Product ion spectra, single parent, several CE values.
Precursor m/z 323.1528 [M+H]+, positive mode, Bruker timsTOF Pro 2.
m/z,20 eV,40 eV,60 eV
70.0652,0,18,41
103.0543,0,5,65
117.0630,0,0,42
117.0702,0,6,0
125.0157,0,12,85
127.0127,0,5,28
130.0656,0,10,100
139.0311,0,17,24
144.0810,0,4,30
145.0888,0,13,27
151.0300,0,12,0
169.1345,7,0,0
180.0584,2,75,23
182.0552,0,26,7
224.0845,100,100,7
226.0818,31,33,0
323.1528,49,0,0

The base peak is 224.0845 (C12H15ClNO+) when the collision energy is low and 130.0656 (C9H8N+) when it is high.
For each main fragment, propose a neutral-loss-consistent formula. 224.0845 C12H15ClNO+; 180.0584 C10H11ClN+; 151.0300 C9H8Cl+; 145.0888 C10H11N+; 144.0810 C10H10N+; 139.0311 C8H8Cl+; 130.0656 C9H8N+; 125.0157 C7H6Cl+
Chemical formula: C17H23ClN2O2
SMILES: CC(C(=O)N1CCCC1)N1CCOC(c2ccc(Cl)cc2)C1
